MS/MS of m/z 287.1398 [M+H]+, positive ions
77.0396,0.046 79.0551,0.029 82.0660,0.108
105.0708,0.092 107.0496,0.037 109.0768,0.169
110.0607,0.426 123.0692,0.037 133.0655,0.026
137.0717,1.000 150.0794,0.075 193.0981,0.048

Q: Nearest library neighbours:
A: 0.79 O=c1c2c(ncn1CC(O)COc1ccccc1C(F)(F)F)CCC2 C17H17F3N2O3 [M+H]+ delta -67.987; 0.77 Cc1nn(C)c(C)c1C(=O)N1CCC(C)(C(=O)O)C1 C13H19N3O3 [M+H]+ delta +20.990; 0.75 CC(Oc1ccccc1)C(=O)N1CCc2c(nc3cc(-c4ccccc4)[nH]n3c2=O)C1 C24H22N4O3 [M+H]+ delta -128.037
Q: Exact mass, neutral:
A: 286.1317
Q: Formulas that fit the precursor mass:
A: C8H20ClFN6O2 (+1.7 ppm), C7H20FN6O3P (+2.3 ppm), C16H18N2O3 (+2.7 ppm), C12H24ClFO4 (-7.7 ppm); 31 CHNOPSFCl formulas within 10 ppm
Q: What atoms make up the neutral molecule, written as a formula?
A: C16H18N2O3
Q: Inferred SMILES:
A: O=c1c2c(ncn1CC(O)COc1ccccc1)CCC2
Q: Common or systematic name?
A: 3-(2-hydroxy-3-phenoxypropyl)-3H,4H,5H,6H,7H-cyclopenta[d]pyrimidin-4-one
Q: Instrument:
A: Bruker timsTOF Pro 2
Q: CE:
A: 40 eV
Q: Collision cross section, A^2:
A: 163.9
